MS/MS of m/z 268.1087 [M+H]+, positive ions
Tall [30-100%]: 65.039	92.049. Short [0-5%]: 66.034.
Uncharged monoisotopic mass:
267.1008
Molecular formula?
C15H13N3O2
Major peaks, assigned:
92.049 C6H6N+
Enter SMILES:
Cc1cccc(C(=O)N(C)c2nc3ccccc3o2)n1
Which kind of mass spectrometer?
Bruker timsTOF Pro 2
Collision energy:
60 eV
Collision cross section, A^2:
156.4
